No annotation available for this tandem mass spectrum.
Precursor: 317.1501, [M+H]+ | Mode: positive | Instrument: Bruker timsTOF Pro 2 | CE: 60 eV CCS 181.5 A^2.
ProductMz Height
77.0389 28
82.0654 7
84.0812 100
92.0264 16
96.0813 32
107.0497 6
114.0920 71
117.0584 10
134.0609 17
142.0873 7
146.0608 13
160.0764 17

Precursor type [M+H]+; M(neutral) = 317.1501 - 1.0073 = 316.1428 Da.
10 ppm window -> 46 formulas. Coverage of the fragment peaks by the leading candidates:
C10H20N8O2S -0.5 ppm, 100%
C17H20N2O4 +1.6 ppm, 100%
C11H21N6O3P +4.9 ppm, 100%
C15H17FN6O -6.2 ppm, 98%
C10H17FN8O3 +6.5 ppm, 100%
Tied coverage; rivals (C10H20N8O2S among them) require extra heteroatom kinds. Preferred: C17H20N2O4, +1.6 ppm, RDBE 9.
The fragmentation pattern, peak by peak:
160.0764 C10H10NO+, loss of C7H11NO3
146.0608 C9H8NO+, loss of C8H13NO3
134.0609 C8H8NO+, loss of C9H13NO3
117.0584 C8H7N+, loss of C9H14NO4
114.0920 C6H12NO+, loss of C11H9NO3
96.0813 C6H10N+, loss of C11H11NO4
92.0264 C6H4O+, loss of C11H17N2O3
84.0812 C5H10N+, loss of C12H11NO4
77.0389 C6H5+, loss of C11H16N2O4; phenyl
Substructure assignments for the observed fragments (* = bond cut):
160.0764 *Cc1cc(-c2ccc(*)cc2)no1
146.0608 *c1ccc(-c2cc(*)on2)cc1
114.0920 *C(=O)C1(C)CCCN1*
96.0813 *CN1CCCC1(*)C
Taken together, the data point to COc1ccc(-c2cc(CN3CCCC3(C)C(=O)O)on2)cc1 (C17H20N2O4).
